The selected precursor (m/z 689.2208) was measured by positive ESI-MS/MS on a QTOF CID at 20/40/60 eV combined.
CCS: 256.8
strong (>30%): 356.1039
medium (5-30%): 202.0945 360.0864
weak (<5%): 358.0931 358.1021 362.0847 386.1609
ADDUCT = [2M+Na]+
FORMULA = C16H19N3O3S
SMILES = O=C(O)CC(NC(=O)c1ccnn1C1CCCC1)c1cccs1
